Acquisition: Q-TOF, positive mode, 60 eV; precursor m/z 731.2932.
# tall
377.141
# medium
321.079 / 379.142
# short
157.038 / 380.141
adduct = [2M+Na]+
formula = C19H22N4OS
groups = amide; benzene ring; pyrazole; thiazole
smiles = CN(C(=O)c1cc(C2CC2)n(C(C)(C)C)n1)c1nc2ccccc2s1
